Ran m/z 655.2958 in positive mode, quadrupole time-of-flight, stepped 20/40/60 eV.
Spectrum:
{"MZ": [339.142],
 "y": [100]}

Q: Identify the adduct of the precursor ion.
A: [2M+Na]+
Q: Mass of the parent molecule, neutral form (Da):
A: 316.1535
Q: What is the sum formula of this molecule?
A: C16H20N4O3
Q: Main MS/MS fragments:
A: 339.142 C16H20N4NaO3+
Q: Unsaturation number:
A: 9
